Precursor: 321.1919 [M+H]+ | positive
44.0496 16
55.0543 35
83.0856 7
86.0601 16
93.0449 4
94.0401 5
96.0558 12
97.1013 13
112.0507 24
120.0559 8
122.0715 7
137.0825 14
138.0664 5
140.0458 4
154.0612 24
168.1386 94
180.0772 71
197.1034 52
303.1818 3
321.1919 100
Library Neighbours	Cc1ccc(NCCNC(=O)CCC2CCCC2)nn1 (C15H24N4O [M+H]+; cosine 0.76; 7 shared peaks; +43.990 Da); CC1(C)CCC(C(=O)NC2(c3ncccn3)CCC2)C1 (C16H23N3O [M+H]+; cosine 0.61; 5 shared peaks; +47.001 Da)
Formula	C16H24N4O3
Precursor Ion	C16H25N4O3+
Smiles	COC(=O)c1nccc(NCCNC(=O)CC2CCCCC2)n1
Instrument	Orbitrap ID-X
Collision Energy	NCE 20/30/45/60 merged
